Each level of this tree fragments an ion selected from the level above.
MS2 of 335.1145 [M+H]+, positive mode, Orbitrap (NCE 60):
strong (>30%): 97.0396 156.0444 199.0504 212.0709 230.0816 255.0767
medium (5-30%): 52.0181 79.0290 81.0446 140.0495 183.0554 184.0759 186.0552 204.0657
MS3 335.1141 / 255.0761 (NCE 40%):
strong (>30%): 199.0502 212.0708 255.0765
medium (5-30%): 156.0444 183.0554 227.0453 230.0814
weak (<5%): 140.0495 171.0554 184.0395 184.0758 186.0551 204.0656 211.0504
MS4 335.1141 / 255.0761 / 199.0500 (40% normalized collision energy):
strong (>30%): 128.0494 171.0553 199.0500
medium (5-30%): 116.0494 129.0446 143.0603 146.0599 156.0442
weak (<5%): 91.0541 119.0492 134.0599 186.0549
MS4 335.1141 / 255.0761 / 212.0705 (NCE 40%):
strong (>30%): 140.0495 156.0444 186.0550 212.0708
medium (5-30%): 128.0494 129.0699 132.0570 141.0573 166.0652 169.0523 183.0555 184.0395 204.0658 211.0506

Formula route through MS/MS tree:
C18H15N4O3+, minus C4H4N2 gives C14H11N2O3+, minus C3H4O gives C11H7N2O2+
C18H15N4O3+, minus C4H4N2 gives C14H11N2O3+, minus CHNO gives C13H10NO2+
formula	C18H14N4O3
smiles	O=C(Nc1cccc(-c2ccc3c(c2)OCCO3)n1)c1cnccn1
